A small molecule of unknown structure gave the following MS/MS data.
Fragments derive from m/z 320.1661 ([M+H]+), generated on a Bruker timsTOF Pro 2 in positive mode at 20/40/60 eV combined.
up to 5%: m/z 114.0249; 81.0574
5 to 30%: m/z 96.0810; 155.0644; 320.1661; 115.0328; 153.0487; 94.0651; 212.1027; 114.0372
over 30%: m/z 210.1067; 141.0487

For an [M+H]+ ion, the uncharged species has mass 320.1661 - 1.0073 = 319.1588 Da.
formula_candidates=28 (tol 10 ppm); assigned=C14H21N7S; error=+2.8 ppm; rdbe=8
Annotated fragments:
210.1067 C10H16N3S+, loss of C4H6N4
155.0644 C7H11N2S+, loss of C7H11N5
153.0487 C7H9N2S+, loss of C7H13N5
141.0487 C6H9N2S+, loss of C8H13N5
115.0328 C4H7N2S+, loss of C10H15N5
114.0249 C4H6N2S+, loss of C10H16N5
96.0810 C6H10N+, loss of C8H12N6S
94.0651 C6H8N+, loss of C8H14N6S
81.0574 C5H7N+, loss of C9H15N6S
Annotation: Cc1csc(N2CCN(Cc3nnnn3C3CC3)CC2C)n1, C14H21N7S
